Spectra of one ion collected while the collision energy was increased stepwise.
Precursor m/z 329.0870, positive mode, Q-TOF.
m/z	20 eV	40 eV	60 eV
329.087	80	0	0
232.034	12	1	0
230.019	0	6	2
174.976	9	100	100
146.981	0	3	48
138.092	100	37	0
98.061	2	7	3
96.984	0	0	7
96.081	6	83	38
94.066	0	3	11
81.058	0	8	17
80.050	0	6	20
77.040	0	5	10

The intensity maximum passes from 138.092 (C8H12NO+) at low energy to 174.976 (C7H2ClF2O+) at high energy.
{"adduct": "[M+H]+", "fragments": "232.034 C10H9ClF2NO+; 174.976 C7H2ClF2O+; 146.981 C6H2ClF2+; 138.092 C8H12NO+; 96.081 C6H10N+; 94.066 C6H8N+", "formula": "C15H15ClF2N2O2", "smiles": "Cc1noc(C)c1C(C)(C)NC(=O)c1ccc(Cl)c(F)c1F"}
